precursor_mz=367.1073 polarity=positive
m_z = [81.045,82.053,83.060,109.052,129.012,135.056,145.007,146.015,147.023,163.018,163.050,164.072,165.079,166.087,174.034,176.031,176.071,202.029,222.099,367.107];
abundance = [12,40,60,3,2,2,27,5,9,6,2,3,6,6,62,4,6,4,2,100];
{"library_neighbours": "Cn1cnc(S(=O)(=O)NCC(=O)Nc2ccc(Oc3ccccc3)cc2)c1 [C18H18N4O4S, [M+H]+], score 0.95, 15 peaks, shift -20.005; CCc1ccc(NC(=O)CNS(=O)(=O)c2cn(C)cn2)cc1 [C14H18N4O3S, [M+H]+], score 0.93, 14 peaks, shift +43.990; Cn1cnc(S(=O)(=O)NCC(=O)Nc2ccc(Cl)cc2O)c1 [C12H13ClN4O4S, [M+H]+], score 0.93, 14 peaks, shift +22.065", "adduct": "[M+H]+", "neutral_mass": "366.0998", "formula": "C15H18N4O5S", "precursor_ion": "C15H19N4O5S+", "smiles": "O=S(=O)(NCC(=O)Nc1ccc2c(c1)OCCCO2)c1cn(C)cn1", "instrument": "Bruker timsTOF Pro 2", "collision_energy": "20/40/60 eV combined", "ccs": "185.4"}
